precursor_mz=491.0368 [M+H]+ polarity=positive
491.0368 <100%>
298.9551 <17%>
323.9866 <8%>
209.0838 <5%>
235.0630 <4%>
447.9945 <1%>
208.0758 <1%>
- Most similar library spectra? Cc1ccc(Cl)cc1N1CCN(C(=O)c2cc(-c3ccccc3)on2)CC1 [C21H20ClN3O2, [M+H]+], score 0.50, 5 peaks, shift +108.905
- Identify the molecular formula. C22H20BrClN2O4
- What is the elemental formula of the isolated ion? C22H21BrClN2O4+
- Does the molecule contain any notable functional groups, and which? amide, methoxy, aniline nitrogen, benzene ring, piperazine, aryl chloride, aryl bromide
- Best-matching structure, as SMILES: COc1cc(Br)cc2cc(C(=O)N3CCN(c4ccc(C)c(Cl)c4)CC3)c(=O)oc12
- Instrument: Orbitrap ID-X
- Collision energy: 20% (normalized)
